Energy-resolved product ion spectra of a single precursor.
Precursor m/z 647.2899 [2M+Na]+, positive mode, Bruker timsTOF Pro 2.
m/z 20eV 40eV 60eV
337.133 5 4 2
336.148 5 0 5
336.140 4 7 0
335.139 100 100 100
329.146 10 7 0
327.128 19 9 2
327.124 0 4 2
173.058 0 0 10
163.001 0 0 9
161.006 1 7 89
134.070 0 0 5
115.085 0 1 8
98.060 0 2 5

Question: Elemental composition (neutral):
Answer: C15H24N2O3S
Question: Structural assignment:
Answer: CC(C)CC(NC(=O)N1CCOC(CO)C1)c1cccs1
